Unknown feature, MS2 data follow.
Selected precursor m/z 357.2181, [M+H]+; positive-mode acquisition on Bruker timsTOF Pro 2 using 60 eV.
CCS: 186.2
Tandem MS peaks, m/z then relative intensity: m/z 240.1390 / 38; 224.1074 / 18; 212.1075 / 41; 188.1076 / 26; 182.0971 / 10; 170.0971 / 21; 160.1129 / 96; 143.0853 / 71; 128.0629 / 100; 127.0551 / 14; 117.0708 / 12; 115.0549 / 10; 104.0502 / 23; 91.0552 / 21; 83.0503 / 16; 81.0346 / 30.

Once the [M+H]+ adduct is accounted for, M = 357.2181 - 1.0073 = 356.2108 Da.
The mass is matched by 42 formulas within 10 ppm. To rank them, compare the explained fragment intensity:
C21H28N2O3 +2.3 ppm, 100%
C19H25FN6 -4.6 ppm, 92%
C15H29N6O2P +5.2 ppm, 92%
m/z 81.0346 fits C21H28N2O3 (as C5H5O+) and rules out C19H25FN6.
Best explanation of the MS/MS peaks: C21H28N2O3 (+2.3 ppm, RDBE 9).
What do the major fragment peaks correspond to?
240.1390 C16H18NO+, loss of C5H11NO2
212.1075 C14H14NO+, loss of C7H15NO2
188.1076 C12H14NO+, loss of C9H15NO2
160.1129 C11H14N+, loss of C10H15NO3
81.0346 C5H5O+, loss of C16H24N2O2
The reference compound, CC(C)c1oc(C2CCCN2C(=O)CC(C)(C)O)nc1-c1ccccc1, has the formula C21H28N2O3.
